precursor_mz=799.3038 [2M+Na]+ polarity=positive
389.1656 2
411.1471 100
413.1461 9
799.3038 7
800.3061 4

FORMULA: C19H24N4O3S
PRECURSOR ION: C38H48N8NaO6S2+
INSTRUMENT: Bruker timsTOF Pro 2
COLLISION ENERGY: 20 eV
CCS: 273.3
